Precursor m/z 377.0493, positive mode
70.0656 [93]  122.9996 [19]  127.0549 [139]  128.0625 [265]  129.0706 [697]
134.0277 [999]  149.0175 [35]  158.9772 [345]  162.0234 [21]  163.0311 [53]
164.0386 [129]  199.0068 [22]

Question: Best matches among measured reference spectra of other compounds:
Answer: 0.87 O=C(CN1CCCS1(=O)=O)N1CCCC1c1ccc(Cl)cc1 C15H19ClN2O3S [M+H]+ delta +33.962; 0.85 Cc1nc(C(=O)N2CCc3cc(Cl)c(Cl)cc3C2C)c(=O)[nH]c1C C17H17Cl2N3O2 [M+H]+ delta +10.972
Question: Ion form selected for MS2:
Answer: [M+H]+
Question: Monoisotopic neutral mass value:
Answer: 376.0415
Question: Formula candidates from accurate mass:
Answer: C15H18Cl2N2O3S (+1.3 ppm), C11H16ClF2N2O6P (+4.7 ppm), C16H10F2N4O3S (-5.7 ppm), C16H13ClN4O3S (+6.2 ppm), C22H13FOS2 (+7.5 ppm); 196 CHNOPSFCl formulas within 10 ppm
Question: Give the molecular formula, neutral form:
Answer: C15H18Cl2N2O3S
Question: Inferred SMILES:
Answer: O=C(CN1CCCS1(=O)=O)N1CCCC1c1ccc(Cl)c(Cl)c1
Question: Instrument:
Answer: Bruker timsTOF Pro 2
Question: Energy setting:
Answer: 60 eV
Question: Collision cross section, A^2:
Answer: 183.6
